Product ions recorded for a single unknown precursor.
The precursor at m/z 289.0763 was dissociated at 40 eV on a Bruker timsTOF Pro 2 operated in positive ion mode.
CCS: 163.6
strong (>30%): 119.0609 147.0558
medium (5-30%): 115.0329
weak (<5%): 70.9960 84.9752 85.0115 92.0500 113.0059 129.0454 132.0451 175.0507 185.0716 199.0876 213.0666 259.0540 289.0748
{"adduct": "[M+H]+", "formula": "C13H12N4O2S", "smiles": "c1(C(=O)N2CC(=O)Nc3ccccc32)snnc1CC"}
